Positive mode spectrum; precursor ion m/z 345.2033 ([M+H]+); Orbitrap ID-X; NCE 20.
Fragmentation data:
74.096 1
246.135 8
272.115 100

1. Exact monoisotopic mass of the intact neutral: 344.1961
2. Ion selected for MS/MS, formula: C17H25N6O2+
3. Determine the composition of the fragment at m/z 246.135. C12H16N5O+
4. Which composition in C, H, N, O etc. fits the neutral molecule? C17H24N6O2
5. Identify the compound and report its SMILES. Cc1nc(-n2nc(C3CC3)cc2NC(=O)NC(C)(C)C)[nH]c(=O)c1C
